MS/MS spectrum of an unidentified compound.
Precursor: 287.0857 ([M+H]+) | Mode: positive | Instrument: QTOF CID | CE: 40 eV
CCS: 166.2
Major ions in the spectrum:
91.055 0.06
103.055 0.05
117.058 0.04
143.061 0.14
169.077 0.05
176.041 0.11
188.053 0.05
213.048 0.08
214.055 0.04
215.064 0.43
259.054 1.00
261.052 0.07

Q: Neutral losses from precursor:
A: C2H4 (ethylene) to 259.054, C3H6O2 (C3H6O2 (methyl acetate or propionic acid)) to 213.048
Q: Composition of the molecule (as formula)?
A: C15H14N2O2S
Q: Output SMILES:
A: CCOC(=O)c1sc2nc(-c3ccccc3)cn2c1C
Q: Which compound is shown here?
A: ethyl 3-methyl-6-phenylimidazo[2,1-b][1,3]thiazole-2-carboxylate
